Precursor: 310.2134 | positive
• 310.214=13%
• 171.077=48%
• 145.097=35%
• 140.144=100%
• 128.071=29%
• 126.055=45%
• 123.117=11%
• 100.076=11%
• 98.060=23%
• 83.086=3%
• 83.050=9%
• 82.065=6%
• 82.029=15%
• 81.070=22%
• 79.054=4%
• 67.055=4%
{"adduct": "[M+H]+", "neutral_mass": "309.2052", "formula": "C16H27N3O3", "precursor_ion": "C16H28N3O3+", "smiles": "NC(=O)C1CCC(CNC(=O)NC2CC2C2CCCCC2)O1", "instrument": "Bruker timsTOF Pro 2", "collision_energy": "20/40/60 eV combined", "ccs": "177.7"}
